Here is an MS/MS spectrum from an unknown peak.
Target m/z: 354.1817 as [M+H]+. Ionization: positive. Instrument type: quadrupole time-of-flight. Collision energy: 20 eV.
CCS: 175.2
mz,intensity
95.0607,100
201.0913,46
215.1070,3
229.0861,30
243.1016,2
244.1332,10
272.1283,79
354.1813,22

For [M+H]+ the neutral molecule weighs 354.1817 - 1.0073 = 353.1744.
46 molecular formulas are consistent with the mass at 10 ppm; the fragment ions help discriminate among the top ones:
C13H23N9OS -0.6 ppm, 100%
C20H23N3O3 +1.4 ppm, 100%
C10H21F2N9O3 +2.5 ppm, 100%
C12H27N5O5S +3.2 ppm, 100%
Tied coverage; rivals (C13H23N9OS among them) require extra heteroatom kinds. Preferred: C20H23N3O3, +1.4 ppm, RDBE 11.
Assigned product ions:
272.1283 C16H18NO3+, loss of C4H6N2
244.1332 C15H18NO2+, loss of C5H6N2O
229.0861 C14H13O3+, loss of C6H11N3
201.0913 C13H13O2+, loss of C7H11N3O
95.0607 C5H7N2+, loss of C15H17NO3
What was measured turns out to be CN(Cc1cnn(C)c1)C(=O)COc1ccc2oc3c(c2c1)CCCC3, i.e. C20H23N3O3.
